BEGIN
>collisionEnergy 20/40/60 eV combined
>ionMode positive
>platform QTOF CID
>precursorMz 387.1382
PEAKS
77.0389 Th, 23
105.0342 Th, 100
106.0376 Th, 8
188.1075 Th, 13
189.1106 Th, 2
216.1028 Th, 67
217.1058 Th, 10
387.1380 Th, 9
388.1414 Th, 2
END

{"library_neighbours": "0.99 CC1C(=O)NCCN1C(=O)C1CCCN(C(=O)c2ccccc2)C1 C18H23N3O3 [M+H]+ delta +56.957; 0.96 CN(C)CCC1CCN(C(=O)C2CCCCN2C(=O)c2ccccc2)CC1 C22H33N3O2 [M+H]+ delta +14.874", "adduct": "[M+H]+", "formula": "C20H22N2O4S", "precursor_ion": "C20H23N2O4S+", "fragments": "216.1028 C13H14NO2+, 188.1075 C12H14NO+, 105.0342 C7H5O+, 77.0389 C6H5+", "diagnostic_ions": "105.0342 = benzoyl; 77.0389 = phenyl", "smiles": "CS(=O)(=O)c1ccccc1NC(=O)C1CCCN(C(=O)c2ccccc2)C1"}
